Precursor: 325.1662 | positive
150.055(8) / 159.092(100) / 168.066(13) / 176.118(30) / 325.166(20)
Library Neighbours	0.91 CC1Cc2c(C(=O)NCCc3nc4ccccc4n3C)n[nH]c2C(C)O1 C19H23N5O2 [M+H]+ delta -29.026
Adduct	[M+H]+
Candidate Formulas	C18H20N4O2 (+0.9 ppm), C15H29FO2S2 (-1.2 ppm), C13H21ClN8 (+3.6 ppm); 17 CHNOPSFCl formulas within 5 ppm
Formula	C18H20N4O2
Fragments	176.118 C10H14N3+, 159.092 C10H11N2+, 150.055 C8H8NO2+
Instrument	Orbitrap ID-X
Collision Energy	NCE 30
